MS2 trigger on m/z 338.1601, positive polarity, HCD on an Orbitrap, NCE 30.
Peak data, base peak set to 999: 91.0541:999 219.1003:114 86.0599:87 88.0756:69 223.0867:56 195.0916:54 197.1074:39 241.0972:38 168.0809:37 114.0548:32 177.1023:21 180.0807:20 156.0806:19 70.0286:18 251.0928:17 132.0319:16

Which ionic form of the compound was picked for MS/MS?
[M+H]+
Identify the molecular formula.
C18H19N5O2
SMILES:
O=C(c1nnn(Cc2ccccc2)c1-n1cccc1)N1CCOCC1
